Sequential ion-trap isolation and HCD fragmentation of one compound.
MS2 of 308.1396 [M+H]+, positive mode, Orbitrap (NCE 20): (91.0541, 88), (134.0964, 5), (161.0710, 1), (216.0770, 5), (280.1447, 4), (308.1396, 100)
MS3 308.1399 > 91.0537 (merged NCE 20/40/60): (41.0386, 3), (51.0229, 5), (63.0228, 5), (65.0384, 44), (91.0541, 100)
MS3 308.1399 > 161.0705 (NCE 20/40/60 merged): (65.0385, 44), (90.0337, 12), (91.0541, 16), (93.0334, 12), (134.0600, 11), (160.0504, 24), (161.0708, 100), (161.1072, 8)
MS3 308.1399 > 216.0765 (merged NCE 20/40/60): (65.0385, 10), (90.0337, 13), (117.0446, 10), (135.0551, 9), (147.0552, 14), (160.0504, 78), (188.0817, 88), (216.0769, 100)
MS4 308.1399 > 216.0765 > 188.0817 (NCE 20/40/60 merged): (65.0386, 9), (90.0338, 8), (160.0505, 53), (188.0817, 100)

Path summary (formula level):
C18H18N3O2+ -(C11H11N3O2)-> C7H7+
C18H18N3O2+ -(C9H9NO)-> C9H9N2O+
C18H18N3O2+ -(C7H8)-> C11H10N3O2+ -(CO)-> C10H10N3O+
Question: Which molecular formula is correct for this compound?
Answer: C18H17N3O2
Question: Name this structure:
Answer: 4-(1,3-Benzoxazol-2-yl)-1-benzylpiperazin-2-one
Question: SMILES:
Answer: O=C1CN(c2nc3ccccc3o2)CCN1Cc1ccccc1
